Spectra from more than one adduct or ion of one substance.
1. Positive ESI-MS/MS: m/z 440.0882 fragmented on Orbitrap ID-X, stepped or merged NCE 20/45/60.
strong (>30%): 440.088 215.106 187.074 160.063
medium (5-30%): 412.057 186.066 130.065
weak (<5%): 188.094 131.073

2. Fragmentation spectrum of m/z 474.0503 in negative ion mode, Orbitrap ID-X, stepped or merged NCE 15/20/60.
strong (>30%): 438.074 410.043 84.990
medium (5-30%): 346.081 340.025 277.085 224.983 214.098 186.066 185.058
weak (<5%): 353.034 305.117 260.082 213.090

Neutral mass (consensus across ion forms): 439.0809 from 440.0882 as [M+H]+, 439.0809 from 474.0503 as [M+Cl]-
1. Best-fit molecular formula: C19H16F3N3O4S
2. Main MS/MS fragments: from the [M+H]+ precursor, 412.057 C17H13F3N3O4S+; 186.066 C10H8N3O+
3. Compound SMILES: CCOc1ccc(-c2cccc(NS(=O)(=O)c3ccc(OC(F)(F)F)cc3)c2)nn1
